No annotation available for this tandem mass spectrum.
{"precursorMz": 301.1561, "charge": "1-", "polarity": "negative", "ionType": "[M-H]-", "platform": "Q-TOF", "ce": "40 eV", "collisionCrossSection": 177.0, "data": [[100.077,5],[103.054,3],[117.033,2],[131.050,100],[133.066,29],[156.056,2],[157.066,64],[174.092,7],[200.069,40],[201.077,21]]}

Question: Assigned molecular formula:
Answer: C17H22N2O3
Question: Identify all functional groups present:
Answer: alcohol, urea, benzene ring, pyrrolidine, furan
Question: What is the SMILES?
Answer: N(C(=O)N1CCCC1CO)C(C)c1oc2ccccc2c1C
